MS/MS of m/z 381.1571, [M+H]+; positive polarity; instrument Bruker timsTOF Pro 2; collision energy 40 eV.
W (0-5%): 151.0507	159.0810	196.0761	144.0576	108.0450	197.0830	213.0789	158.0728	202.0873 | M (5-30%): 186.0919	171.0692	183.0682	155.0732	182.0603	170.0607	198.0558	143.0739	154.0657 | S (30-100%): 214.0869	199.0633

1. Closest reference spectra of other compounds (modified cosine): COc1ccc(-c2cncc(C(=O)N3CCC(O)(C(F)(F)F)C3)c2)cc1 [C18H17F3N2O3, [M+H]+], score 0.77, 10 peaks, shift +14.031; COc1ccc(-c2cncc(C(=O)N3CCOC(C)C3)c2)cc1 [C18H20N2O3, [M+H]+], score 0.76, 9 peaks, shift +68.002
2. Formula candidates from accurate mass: C20H20N4O4 (+3.6 ppm), C14H21N8O3P (+6.3 ppm), C10H24N10O2S2 (-7.1 ppm); 108 CHNOPSFCl formulas within 10 ppm
3. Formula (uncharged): C20H20N4O4
4. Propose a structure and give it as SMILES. COc1cccc(Oc2ncccc2CNC(=O)c2c(C)c(C)n[nH]c2=O)c1
